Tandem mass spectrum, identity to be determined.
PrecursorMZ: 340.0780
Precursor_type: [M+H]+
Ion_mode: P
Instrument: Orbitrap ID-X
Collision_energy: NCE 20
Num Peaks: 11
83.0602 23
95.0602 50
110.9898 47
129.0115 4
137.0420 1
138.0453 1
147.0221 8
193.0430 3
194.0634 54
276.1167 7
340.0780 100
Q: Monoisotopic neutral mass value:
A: 339.0711
Q: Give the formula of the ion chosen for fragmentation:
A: C14H18N3O3S2+
Q: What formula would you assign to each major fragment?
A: 194.0634 C10H12NOS+; 147.0221 C4H7N2O2S+; 129.0115 C4H5N2OS+; 110.9898 C5H3OS+; 83.0602 C4H7N2+
Q: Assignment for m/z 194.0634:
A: C10H12NOS+
Q: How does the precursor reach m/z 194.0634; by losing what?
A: C4H6N2O2S
Q: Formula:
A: C14H17N3O3S2
Q: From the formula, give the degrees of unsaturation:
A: 8
Q: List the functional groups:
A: amide, sulfone, piperidine, thiophene, imidazole
Q: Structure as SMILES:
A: c1cc(C(=O)N2CCC(S(=O)(=O)c3nccn3C)CC2)cs1
